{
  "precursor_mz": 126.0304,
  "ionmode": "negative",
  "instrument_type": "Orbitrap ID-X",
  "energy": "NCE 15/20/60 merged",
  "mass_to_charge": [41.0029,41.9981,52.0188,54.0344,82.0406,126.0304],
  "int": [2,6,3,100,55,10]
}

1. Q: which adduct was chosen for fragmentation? [M-H]-
2. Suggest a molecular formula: C4H5N3O2
3. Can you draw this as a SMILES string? Cn1nncc1C(=O)O
